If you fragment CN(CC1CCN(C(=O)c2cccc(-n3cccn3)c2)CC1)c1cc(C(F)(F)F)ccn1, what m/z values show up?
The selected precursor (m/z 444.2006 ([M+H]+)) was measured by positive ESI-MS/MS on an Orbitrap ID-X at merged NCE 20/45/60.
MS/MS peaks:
mz,intensity,formula
116.0491,3,C8H6N+
143.0600,33,C9H7N2+
161.0707,3,
171.0551,100,C10H7N2O+
268.1446,7,C16H18N3O+
444.1998,51,C23H25F3N5O+
